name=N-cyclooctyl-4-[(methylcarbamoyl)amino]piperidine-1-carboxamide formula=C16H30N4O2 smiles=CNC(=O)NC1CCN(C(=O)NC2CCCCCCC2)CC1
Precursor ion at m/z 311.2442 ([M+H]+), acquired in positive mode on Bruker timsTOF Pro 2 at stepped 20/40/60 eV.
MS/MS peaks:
84.0810 = 83 <C5H10N+>; 101.1076 = 42 <C5H13N2+>; 127.0870 = 100 <C6H11N2O+>; 144.1137 = 5 <C6H14N3O+>; 153.0666 = 7 <C7H9N2O2+>; 158.1295 = 41 <C7H16N3O+>; 170.0934 = 11 <C7H12N3O2+>; 184.1079 = 8 <C8H14N3O2+>; 201.1354 = 7 <C8H17N4O2+>; 254.2235 = 12 <C14H28N3O+>; 280.2030 = 91 <C15H26N3O2+>; 311.2445 = 15 <C16H31N4O2+>
